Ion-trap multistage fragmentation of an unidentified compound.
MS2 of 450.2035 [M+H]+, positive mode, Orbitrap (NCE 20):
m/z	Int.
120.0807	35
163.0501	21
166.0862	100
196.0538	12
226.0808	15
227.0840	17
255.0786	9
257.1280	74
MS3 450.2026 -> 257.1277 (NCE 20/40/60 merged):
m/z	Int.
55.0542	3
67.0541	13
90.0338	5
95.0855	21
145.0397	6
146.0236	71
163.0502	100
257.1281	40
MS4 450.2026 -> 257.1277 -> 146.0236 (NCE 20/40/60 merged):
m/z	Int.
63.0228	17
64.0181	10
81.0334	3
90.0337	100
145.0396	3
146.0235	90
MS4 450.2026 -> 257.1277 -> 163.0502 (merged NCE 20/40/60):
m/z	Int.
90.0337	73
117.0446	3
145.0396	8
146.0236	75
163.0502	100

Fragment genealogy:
C25H28N3O5+ -(C10H11NO3)-> C15H17N2O2+ -(C7H13N)-> C8H4NO2+
C25H28N3O5+ -(C10H11NO3)-> C15H17N2O2+ -(C7H10)-> C8H7N2O2+
FORMULA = C25H27N3O5
SMILES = O=C(NC(Cc1ccccc1)C(=O)O)C1CCC(Cn2c(=O)[nH]c3ccccc3c2=O)CC1
